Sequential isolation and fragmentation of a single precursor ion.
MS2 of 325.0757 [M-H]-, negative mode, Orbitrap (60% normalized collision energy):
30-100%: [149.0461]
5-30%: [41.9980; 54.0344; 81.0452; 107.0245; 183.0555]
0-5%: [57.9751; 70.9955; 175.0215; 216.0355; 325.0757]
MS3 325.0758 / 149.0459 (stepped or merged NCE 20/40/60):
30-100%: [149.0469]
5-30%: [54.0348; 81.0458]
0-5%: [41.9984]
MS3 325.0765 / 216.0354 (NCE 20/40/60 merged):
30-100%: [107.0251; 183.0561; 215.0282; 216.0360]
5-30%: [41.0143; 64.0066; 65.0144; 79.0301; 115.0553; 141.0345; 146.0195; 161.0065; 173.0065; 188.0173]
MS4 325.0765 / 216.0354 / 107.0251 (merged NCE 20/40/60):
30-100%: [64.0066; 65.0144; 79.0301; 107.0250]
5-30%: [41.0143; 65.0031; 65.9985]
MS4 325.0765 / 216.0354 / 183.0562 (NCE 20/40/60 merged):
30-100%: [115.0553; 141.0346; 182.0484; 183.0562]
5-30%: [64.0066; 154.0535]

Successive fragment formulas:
C16H13N4O2S-, minus C5H5N2O gives C11H8N2OS-, minus C6H5S gives C5H3N2O-
C16H13N4O2S-, minus C5H5N2O gives C11H8N2OS-, minus HS gives C11H7N2O-
formula	C16H14N4O2S
smiles	CC(=O)c1sc(NC(=O)c2ccnn2C)nc1-c1ccccc1
